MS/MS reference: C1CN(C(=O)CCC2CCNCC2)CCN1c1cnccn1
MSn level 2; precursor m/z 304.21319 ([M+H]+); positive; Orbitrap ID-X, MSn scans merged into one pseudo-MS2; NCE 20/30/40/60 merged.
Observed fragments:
strong (>30%): 122.07114 122.09627 140.10690 165.11346 304.21315
medium (5-30%): 44.04944 52.01816 55.05414 56.04936 93.06971 95.06030 95.08537 96.08068 97.03956
weak (<5%): 67.05406 82.06491
